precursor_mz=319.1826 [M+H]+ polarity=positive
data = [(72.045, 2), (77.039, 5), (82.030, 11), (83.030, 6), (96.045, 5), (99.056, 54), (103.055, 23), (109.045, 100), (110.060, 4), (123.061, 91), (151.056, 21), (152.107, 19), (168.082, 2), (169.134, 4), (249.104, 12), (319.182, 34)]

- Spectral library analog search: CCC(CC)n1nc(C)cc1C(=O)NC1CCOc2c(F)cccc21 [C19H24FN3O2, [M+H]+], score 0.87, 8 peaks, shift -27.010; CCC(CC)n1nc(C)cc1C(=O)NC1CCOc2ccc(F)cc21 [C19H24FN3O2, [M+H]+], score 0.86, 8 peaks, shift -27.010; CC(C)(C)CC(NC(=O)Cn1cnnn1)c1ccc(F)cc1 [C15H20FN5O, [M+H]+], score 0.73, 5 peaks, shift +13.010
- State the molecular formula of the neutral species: C18H23FN2O2
- Precursor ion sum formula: C18H24FN2O2+
- MS2 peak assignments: 152.107 C9H14NO+, 151.056 C9H8FO+, 123.061 C8H8F+, 109.045 C7H6F+, 99.056 C4H7N2O+
- Which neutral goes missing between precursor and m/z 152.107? C9H10FNO
- Diagnostic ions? 109.045 = fluorobenzyl
- Compound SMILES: c1(C(CC)CC)cc(CNC(=O)CCc2ccc(F)cc2)on1
- Which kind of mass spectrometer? Bruker timsTOF Pro 2
- Energy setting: stepped 20/40/60 eV
- Collision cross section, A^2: 171.0
